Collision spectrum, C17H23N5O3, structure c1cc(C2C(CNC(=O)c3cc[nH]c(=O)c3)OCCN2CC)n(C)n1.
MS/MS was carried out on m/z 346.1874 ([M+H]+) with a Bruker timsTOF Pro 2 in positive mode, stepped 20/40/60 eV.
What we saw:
LARGE, above 30% of base peak at m/z 72.0811 [C4H10N+], 122.0238 [C6H4NO2+], 125.0712 [C6H9N2O+], 126.0918 [C7H12NO+], 196.1452 [C10H18N3O+], 208.1446 [C11H18N3O+], 250.1193 [C12H16N3O3+], 275.1141 [C13H15N4O3+], 301.1303 [C15H17N4O3+], 346.1879 [C17H24N5O3+].
MEDIUM, 5-30% at m/z 94.0292 [C5H4NO+], 100.0757 [C5H10NO+], 109.0762 [C6H9N2+], 121.0765 [C7H9N2+], 135.0918 [C8H11N2+], 137.0709 [C7H9N2O+].
